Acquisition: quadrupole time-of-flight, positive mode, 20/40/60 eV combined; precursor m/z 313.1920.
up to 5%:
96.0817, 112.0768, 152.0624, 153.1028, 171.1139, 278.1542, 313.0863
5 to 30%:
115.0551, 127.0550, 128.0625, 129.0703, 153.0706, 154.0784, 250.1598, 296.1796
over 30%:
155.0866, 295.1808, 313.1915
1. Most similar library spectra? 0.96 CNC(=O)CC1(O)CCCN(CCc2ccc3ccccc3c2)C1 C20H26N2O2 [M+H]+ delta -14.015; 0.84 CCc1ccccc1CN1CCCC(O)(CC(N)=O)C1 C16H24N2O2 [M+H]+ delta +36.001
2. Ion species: [M+H]+
3. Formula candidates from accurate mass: C18H29ClO2 (-2.8 ppm), C19H24N2O2 (+3.0 ppm), C16H28ClF3 (+5.0 ppm), C14H30FO4P (-5.9 ppm), C16H25F5 (-9.3 ppm); 26 CHNOPSFCl formulas within 10 ppm
4. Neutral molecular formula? C19H24N2O2
5. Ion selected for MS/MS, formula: C19H25N2O2+
6. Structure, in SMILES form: NC(=O)CC1(O)CCCN(CCc2ccc3ccccc3c2)C1
